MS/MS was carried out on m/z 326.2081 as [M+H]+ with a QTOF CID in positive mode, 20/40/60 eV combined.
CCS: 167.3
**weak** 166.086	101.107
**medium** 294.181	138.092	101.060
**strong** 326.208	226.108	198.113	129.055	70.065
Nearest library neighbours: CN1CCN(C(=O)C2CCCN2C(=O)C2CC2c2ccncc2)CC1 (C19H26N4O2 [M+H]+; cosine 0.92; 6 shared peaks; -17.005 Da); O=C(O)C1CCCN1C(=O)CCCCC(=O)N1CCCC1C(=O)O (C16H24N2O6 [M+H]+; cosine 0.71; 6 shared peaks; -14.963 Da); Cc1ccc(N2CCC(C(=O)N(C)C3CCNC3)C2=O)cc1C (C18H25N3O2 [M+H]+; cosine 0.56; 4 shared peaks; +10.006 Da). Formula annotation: C16H27N3O4. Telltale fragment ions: 70.065 = pyrrolinium (proline/pyrrolidine immonium). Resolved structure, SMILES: COC(=O)CC(C)C(=O)N1CCCC1C(=O)N1CCN(C)CC1.
